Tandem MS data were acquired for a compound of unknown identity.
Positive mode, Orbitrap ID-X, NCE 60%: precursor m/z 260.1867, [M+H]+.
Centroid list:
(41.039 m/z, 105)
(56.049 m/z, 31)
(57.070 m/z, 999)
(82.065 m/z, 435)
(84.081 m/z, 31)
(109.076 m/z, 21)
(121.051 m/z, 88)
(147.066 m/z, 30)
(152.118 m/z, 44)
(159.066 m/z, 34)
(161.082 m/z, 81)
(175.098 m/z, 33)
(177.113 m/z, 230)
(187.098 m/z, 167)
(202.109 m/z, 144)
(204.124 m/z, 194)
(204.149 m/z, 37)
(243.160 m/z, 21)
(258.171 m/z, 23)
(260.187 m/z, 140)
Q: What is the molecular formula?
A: C14H21N5
Q: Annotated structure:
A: CC(C)(C)c1ccc2nnc(C3CCNCC3)n2n1
